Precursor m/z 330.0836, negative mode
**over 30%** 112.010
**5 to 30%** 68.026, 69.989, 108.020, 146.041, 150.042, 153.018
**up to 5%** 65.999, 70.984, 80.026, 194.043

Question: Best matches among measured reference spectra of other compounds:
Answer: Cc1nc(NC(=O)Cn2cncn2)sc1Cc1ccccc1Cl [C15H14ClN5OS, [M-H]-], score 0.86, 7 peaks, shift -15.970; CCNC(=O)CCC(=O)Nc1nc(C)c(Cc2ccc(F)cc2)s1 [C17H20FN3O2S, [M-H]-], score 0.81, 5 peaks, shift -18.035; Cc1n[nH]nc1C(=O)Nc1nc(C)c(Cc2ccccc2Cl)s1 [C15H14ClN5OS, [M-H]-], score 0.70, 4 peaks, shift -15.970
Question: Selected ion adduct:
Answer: [M-H]-
Question: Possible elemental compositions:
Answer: C15H14FN5OS (+1.7 ppm), C14H13N5O5 (-2.4 ppm), C11H23Cl2N3O2S (+6.3 ppm), C10H23ClN3O3PS (+6.8 ppm); 65 CHNOPSFCl formulas within 10 ppm
Question: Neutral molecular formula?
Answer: C15H14FN5OS
Question: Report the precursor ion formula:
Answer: C15H13FN5OS-
Question: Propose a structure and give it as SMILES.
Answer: n1cnn(CC(=O)Nc2nc(C)c(Cc3cccc(F)c3)s2)c1
Question: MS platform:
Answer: Bruker timsTOF Pro 2
Question: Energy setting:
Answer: 60 eV
Question: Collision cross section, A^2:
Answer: 181.1
